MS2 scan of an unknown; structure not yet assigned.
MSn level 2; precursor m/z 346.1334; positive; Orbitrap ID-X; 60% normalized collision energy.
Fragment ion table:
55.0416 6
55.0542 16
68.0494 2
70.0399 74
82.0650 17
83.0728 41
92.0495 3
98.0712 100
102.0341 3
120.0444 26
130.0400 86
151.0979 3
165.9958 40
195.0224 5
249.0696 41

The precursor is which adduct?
[M+H]+
Give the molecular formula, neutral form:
C16H19N5O2S
Assigned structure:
CCn1cnnc1C1CCCCN1S(=O)(=O)c1cccc(C#N)c1
